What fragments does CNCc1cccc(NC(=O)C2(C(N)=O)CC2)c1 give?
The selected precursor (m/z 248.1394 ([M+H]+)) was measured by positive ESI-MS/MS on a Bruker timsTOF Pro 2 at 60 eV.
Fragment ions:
# abundant (> 30 %)
132.045 [C8H6NO+]	77.039 [C6H5+]	104.050 [C7H6N+]
# less abundant (5–30 %)
78.034 [C5H4N+]	127.055	115.055	102.032	89.039 [C7H5+]
# low abundance (≤ 5 %)
130.065 [C9H8N+]	154.067 [C11H8N+]	143.073 [C10H9N+]	102.044 [C3H6N2O2+]	128.050 [C9H6N+]
CCS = 154.5
